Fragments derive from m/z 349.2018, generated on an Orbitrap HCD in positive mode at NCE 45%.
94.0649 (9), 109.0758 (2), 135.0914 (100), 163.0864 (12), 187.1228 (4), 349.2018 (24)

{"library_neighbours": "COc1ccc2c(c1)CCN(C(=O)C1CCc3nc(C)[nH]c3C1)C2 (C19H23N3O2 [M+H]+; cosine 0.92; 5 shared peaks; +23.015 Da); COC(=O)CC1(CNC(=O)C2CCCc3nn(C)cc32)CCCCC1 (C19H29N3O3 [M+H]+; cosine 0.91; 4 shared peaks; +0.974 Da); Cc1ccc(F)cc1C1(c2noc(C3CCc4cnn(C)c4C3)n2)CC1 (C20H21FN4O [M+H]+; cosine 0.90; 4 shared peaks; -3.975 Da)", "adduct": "[M+H]+", "candidate_formulas": "C13H25F5N4O (-0.9 ppm), C21H24N4O (-1.4 ppm), C13H26ClFN8 (-2.2 ppm), C20H28O5 (+2.4 ppm); 16 CHNOPSFCl formulas within 5 ppm", "formula": "C21H24N4O", "fragments": "187.1228 C12H15N2+, 163.0864 C9H11N2O+, 135.0914 C8H11N2+, 94.0649 C6H8N+", "smiles": "c1ccc(C2(C#N)CCN(C(=O)C3CCc4nc(C)[nH]c4C3)CC2)cc1"}
